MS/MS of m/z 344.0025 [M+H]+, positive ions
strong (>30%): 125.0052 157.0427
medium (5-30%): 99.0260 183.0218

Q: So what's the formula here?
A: C13H11Cl2N3O2S
Q: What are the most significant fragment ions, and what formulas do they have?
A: 183.0218 C7H7N2O2S+; 157.0427 C6H9N2OS+; 125.0052 C6H5OS+; 99.0260 C5H7S+
Q: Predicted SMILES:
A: Cc1ccsc1C(=O)NNC(=O)Nc1ccc(Cl)c(Cl)c1
Q: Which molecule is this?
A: N-(3,4-dichlorophenyl)-2-[(3-methylthien-2-yl)carbonyl]hydrazinecarboxamide
Q: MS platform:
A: Orbitrap ID-X
Q: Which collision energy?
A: NCE 20
